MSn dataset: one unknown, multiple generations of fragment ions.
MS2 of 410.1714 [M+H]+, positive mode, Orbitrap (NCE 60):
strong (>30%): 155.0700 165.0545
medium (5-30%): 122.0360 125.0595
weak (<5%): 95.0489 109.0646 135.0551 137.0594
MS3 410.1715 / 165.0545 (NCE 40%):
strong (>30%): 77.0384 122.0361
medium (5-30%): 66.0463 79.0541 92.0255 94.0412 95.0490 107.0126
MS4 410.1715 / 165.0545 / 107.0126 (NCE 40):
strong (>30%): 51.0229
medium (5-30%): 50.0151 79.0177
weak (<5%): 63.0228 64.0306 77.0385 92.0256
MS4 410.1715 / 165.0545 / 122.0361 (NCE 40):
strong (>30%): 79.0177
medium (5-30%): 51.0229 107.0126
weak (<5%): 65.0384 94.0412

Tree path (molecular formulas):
C22H24N3O5+, minus C13H15N3O2 gives C9H9O3+, minus C3H6O gives C6H3O2+
C22H24N3O5+, minus C13H15N3O2 gives C9H9O3+, minus C2H3O gives C7H6O2+
Formula:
C22H23N3O5
Identified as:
5-[1-(2,6-DIMETHOXYBENZOYL)PYRROLIDIN-2-YL]-3-(4-METHOXYPHENYL)-1,2,4-OXADIAZOLE
Inferred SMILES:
c1cc(-c2noc(C3CCCN3C(=O)c3c(OC)cccc3OC)n2)ccc1OC
